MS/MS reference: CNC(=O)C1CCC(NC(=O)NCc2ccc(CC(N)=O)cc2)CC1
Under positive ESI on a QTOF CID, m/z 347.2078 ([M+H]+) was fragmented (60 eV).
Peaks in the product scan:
77.0384: 47
79.0545: 130
81.0700: 108
83.0859: 154
91.0547: 23
103.0554: 58
105.0706: 999
109.0656: 29
126.0919: 183
131.0500: 55
140.1070: 83
